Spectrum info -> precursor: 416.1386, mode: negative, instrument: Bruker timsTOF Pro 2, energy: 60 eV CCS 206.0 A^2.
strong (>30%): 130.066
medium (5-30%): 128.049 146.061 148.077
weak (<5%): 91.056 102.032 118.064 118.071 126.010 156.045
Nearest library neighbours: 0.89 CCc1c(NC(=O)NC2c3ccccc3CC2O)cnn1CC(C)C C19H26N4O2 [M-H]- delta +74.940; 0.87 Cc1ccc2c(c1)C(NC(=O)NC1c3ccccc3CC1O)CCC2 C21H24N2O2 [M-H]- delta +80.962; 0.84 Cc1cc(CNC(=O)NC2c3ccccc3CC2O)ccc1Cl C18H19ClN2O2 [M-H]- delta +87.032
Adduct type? [M+HCOO]-
Monoisotopic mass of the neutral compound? 371.1401
Assigned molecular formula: C20H22ClN3O2
Write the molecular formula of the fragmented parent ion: C21H23ClN3O4-
What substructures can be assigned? alcohol; aniline nitrogen; urea; benzene ring; pyrrolidine; aryl chloride
Annotation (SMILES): O=C(NC1CCN(c2cccc(Cl)c2)C1)NC1c2ccccc2CC1O
